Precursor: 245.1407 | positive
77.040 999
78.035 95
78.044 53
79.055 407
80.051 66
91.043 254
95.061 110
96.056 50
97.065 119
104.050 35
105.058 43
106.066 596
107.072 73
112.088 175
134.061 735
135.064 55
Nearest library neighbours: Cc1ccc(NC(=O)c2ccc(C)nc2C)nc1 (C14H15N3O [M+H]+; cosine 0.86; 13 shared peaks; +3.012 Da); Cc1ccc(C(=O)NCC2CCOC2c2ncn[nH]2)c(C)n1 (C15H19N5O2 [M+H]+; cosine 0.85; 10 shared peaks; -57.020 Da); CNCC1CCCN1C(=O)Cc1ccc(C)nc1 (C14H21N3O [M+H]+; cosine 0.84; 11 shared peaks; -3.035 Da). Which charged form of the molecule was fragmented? [M+H]+. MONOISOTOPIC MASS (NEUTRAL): 244.1324. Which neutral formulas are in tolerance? C10H17FN4O2 (-0.5 ppm), C13H16N4O (+4.1 ppm), C8H16F4N4 (+9.5 ppm); 10 CHNOPSFCl formulas within 10 ppm. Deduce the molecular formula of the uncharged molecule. C13H16N4O. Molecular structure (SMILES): Cc1cncc(CC(=O)Nc2[nH]nc(C)c2C)c1. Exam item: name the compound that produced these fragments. N-(3,4-dimethyl-1H-pyrazol-5-yl)-2-(5-methylpyridin-3-yl)acetamide. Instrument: Bruker timsTOF Pro 2. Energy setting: 60 eV.
